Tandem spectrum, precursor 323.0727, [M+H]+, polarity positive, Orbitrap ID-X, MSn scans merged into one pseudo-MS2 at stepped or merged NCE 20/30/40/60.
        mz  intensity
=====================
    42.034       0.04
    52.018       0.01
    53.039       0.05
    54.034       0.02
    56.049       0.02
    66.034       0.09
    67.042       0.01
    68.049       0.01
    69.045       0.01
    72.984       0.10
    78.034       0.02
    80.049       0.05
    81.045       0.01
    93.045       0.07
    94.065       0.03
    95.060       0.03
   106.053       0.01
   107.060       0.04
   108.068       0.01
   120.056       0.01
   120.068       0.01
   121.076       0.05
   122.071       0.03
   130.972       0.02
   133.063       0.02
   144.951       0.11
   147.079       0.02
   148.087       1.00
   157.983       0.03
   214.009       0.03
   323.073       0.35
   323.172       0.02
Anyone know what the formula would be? C14H15ClN4OS
Ion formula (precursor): C14H16ClN4OS+
Give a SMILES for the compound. c1cc(C)nnc1N1CC(N(C)C(=O)c2ccc(Cl)s2)C1
